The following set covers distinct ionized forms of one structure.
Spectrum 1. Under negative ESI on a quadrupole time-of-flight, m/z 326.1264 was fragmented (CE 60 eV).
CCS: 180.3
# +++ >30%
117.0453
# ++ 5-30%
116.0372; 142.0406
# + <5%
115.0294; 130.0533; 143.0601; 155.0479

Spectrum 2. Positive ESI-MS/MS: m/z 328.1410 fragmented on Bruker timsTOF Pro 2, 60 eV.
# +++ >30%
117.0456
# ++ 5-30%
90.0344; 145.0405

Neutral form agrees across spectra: 327.1337 from 326.1264 as [M-H]-; 327.1337 from 328.1410 as [M+H]+.
Which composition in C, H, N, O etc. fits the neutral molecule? C16H17N5O3. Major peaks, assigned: from the [M+H]+ precursor, 145.0405 C8H5N2O+, 117.0456 C7H5N2+. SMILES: Cc1noc(C2C(C)OCCN2C(=O)c2cc3cnccc3[nH]2)n1.
